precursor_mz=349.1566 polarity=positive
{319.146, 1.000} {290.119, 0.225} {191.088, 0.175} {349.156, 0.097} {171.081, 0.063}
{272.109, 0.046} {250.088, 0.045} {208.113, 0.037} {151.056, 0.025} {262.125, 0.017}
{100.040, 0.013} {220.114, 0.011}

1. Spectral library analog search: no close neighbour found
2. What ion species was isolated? [M+H]+
3. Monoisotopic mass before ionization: 348.1485
4. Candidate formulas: C20H25ClO3 (+0.3 ppm), C18H21FN2O4 (+2.3 ppm), C15H25FN2O4S (-7.4 ppm); 69 CHNOPSFCl formulas within 10 ppm
5. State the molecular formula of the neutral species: C18H21FN2O4
6. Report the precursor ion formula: C18H22FN2O4+
7. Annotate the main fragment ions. 319.146 C17H20FN2O3+; 290.119 C16H17FNO3+; 191.088 C12H12FO+
8. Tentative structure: C1C(=O)N(C2CC2)CC1C(=O)NCCc1cc(F)cc2c1OCOC2
9. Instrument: Bruker timsTOF Pro 2
10. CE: 20 eV
11. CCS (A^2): 170.6
